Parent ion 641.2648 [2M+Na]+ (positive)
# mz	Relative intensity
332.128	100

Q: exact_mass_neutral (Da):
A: 309.1376
Q: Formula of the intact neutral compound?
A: C16H20FNO4
Q: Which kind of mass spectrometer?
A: Bruker timsTOF Pro 2
Q: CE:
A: 20/40/60 eV combined
Q: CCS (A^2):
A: 234.7
